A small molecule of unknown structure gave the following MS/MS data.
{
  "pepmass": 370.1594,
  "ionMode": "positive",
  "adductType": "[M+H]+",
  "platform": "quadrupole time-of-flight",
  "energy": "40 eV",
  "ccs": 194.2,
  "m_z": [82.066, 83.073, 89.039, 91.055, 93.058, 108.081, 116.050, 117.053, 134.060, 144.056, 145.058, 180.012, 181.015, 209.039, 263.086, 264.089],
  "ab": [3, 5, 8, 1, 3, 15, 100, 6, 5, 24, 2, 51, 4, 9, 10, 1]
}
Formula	C20H23N3O2S
Smiles	c1c(S(=O)(=O)N2CCC(Nc3cccc(C)c3)CC2)ccc(C#N)c1C
